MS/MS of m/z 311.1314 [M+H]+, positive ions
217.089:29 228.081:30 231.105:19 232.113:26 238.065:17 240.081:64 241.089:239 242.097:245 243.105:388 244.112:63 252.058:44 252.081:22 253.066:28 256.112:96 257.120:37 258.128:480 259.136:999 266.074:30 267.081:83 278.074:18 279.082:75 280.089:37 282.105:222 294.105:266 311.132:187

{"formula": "C19H19ClN2", "precursor_ion": "C19H20ClN2+", "fragments": "294.105 C19H17ClN+; 259.136 C19H17N+; 258.128 C19H16N+; 243.105 C18H13N+; 242.097 C18H12N+", "class": "Benzocycloheptapyridines", "name": "Desloratadine", "smiles": "Clc1ccc2c(c1)CCc1cccnc1C2=C1CCNCC1", "instrument": "Orbitrap ID-X, MSn scans merged into one pseudo-MS2", "collision_energy": "NCE 20/30/40/60 merged"}
